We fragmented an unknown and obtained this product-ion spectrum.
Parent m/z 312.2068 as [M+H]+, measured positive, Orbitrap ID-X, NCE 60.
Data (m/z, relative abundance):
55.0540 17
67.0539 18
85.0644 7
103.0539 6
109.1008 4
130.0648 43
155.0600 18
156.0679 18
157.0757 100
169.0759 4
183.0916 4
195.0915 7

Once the [M+H]+ adduct is accounted for, M = 312.2068 - 1.0073 = 311.1995 Da.
Q: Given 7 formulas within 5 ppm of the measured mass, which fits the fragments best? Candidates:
C9H23F2N9O +0.5 ppm, 71%
C19H25N3O -0.8 ppm, 100%
C12H22FN9 +4.2 ppm, 46%
best_formula=C19H25N3O ppm_error=-0.8 rdbe=9
Sub-formulas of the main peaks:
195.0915 C13H11N2+, loss of C6H15NO
157.0757 C10H9N2+, loss of C9H17NO
156.0679 C10H8N2+, loss of C9H18NO
155.0600 C10H7N2+, loss of C9H19NO
130.0648 C9H8N+, loss of C10H18N2O
103.0539 C8H7+, loss of C11H19N3O
85.0644 C5H9O+, loss of C14H17N3
67.0539 C5H7+, loss of C14H19N3O
55.0540 C4H7+, loss of C15H19N3O
The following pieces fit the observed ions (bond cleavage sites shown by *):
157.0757 *Cc1ccccc1-n1ccnc1
156.0679 *Cc1ccccc1-n1ccnc1
155.0600 *Cc1ccccc1-n1ccnc1
85.0644 *OC1(*)CCCC1
Best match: c1ccc(-n2ccnc2)c(CNC2CCOC3(CCCC3)C2)c1 [C19H25N3O]
